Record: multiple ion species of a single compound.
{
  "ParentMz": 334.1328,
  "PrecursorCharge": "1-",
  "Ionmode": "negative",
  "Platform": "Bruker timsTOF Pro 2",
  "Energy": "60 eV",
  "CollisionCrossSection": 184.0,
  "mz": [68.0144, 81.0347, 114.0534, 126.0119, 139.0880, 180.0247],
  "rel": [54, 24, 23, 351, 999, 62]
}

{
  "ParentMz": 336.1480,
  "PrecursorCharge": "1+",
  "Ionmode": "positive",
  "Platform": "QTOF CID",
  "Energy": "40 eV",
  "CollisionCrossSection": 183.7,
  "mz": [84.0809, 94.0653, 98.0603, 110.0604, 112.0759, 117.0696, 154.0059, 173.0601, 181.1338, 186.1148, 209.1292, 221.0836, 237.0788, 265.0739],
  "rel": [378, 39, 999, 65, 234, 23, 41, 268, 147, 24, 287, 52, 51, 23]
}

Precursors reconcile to 335.1401 from 334.1328 as [M-H]-; 335.1407 from 336.1480 as [M+H]+.
What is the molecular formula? C17H22ClN3O2. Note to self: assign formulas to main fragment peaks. from the [M+H]+ precursor, 209.1292 C11H17N2O2+; 181.1338 C10H17N2O+; 112.0759 C6H10NO+; 98.0603 C5H8NO+; 84.0809 C5H10N+. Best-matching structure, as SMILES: C(=O)(N1CCCC1)N1CCCC(C(=O)Nc2cccc(Cl)c2)C1.
